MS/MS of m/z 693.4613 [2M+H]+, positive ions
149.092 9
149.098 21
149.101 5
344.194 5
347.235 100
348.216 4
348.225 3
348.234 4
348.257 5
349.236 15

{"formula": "C20H30N2O3", "fragments": "149.098 C10H13O+", "rdbe": "7", "groups": "amide, alcohol, methoxy, tertiary amine, benzene ring, piperazine", "smiles": "COc1ccccc1C(C)(C)C(=O)N1CCN(C2CCCC2O)CC1", "instrument": "Bruker timsTOF Pro 2", "collision_energy": "40 eV", "ccs": "269.6"}
